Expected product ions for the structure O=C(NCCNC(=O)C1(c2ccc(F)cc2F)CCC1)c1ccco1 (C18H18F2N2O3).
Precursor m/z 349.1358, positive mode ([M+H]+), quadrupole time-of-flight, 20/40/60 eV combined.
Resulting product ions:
mz,intensity
95.013,127
119.030,70
127.036,837
137.071,208
138.056,344
139.036,334
147.061,58
152.044,46
153.051,26
155.082,61
165.052,28
167.067,999
210.073,41
238.104,97
349.136,274
